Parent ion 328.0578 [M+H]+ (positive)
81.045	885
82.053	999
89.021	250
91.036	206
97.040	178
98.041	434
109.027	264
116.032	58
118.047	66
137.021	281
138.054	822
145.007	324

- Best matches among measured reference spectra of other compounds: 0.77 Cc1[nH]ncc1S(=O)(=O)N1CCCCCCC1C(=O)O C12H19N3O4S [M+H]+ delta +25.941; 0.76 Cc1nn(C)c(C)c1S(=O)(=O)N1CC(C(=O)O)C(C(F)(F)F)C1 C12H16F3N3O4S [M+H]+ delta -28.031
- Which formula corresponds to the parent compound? C10H12F3N3O4S
- Which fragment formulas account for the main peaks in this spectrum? 137.021 C5H4F3O+, 109.027 C4H4F3+, 91.036 C4H5F2+, 89.021 C4H3F2+, 82.053 C4H6N2+
- List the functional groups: carboxylic acid, sulfonamide, pyrrolidine, pyrazole, trifluoromethyl
- Assigned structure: n1cc(S(=O)(=O)N2CC(C(=O)O)C(C(F)(F)F)C2)c(C)[nH]1
- MS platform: Bruker timsTOF Pro 2
- Which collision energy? 60 eV
- CCS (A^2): 167.7
